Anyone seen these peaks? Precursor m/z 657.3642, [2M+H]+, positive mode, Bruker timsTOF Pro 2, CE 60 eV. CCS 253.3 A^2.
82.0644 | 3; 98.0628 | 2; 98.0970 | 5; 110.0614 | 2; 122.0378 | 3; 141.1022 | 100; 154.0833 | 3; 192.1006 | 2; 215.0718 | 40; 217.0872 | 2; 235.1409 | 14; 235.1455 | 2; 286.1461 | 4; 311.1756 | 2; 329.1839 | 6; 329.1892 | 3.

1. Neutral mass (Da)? 328.1787
2. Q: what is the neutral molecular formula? C19H24N2O3
3. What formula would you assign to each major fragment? 286.1461 C17H20NO3+; 215.0718 C13H11O3+; 141.1022 C7H13N2O+; 98.0970 C6H12N+
4. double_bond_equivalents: 9
5. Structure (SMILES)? CNCC1CCN(C(=O)c2cc(COc3ccccc3)c(C)o2)C1
